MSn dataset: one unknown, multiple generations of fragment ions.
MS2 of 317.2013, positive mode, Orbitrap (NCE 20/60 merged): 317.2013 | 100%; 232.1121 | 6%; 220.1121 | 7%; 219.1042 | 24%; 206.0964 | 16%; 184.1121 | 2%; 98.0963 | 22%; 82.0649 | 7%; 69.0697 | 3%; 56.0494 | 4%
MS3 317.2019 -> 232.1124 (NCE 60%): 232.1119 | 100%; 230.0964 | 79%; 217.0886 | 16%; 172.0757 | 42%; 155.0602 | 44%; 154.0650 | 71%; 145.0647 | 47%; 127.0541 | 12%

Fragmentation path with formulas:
C22H25N2+ -(C5H11N)-> C17H14N+
{"adduct": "[M+H]+", "formula": "C22H24N2", "class": "Quinolines and derivatives / Phenylquinolines", "smiles": "c1ccc(-c2cc(CCC3CCNCC3)c3ccccc3n2)cc1", "name": "Pipequaline"}
